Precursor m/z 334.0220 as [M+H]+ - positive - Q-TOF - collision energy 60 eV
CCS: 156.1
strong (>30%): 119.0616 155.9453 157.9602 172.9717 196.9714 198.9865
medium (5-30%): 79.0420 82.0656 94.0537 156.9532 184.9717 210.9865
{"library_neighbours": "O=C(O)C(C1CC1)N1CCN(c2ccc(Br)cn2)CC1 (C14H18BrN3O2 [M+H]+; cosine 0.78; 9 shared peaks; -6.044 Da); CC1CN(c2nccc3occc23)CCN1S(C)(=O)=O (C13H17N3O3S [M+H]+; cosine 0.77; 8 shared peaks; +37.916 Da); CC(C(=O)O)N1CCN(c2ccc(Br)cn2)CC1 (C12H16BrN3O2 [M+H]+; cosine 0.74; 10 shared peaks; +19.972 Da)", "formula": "C11H16BrN3O2S", "fragments": "198.9865 C7H8BrN2+, 196.9714 C7H6BrN2+, 172.9717 C5H6BrN2+, 157.9602 C5H5BrN+, 155.9453 C5H3BrN+, 119.0616 C7H7N2+, 94.0537 C5H6N2+, 82.0656 C5H8N+", "name": "(2S)-4-(3-bromopyridin-2-yl)-1-methanesulfonyl-2-methylpiperazine", "smiles": "CC1CN(c2ncccc2Br)CCN1S(C)(=O)=O"}
